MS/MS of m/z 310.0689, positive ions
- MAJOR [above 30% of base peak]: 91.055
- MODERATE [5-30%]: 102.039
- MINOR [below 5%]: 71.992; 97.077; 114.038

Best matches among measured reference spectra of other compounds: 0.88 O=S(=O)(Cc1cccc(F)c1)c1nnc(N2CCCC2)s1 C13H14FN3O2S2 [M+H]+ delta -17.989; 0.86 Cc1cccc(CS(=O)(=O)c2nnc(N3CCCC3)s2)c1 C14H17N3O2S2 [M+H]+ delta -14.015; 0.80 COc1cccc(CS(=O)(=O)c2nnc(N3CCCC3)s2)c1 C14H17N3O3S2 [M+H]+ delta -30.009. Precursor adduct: [M+H]+. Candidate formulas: C15H10F3NO3 (+1.1 ppm), C13H15N3O2S2 (+3.4 ppm), C18H15NS2 (-9.6 ppm); 69 CHNOPSFCl formulas within 10 ppm. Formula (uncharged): C13H15N3O2S2. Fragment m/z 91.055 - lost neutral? C6H9N3O2S2. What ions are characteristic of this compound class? 91.055 = benzyl/tropylium. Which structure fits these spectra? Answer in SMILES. C1CCCN1c1nnc(S(=O)(=O)Cc2ccccc2)s1. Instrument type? Bruker timsTOF Pro 2. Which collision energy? 60 eV.
